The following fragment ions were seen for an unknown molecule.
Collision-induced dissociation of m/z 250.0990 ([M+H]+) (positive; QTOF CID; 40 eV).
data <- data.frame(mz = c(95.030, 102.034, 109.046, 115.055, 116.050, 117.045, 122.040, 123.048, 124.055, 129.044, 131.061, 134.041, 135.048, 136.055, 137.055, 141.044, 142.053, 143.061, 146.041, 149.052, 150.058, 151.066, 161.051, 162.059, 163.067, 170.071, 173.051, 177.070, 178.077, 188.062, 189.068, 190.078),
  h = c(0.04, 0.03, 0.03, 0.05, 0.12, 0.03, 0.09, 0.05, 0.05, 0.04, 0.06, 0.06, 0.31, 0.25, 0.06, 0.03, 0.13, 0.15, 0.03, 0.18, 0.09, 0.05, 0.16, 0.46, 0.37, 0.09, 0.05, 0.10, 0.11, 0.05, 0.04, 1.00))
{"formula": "C12H12FN3O2", "rdbe": "8", "smiles": "c1ccnn1-c1ccc(NC(=O)COC)cc1F", "name": "N-[3-fluoro-4-(1H-pyrazol-1-yl)phenyl]-2-methoxyacetamide"}
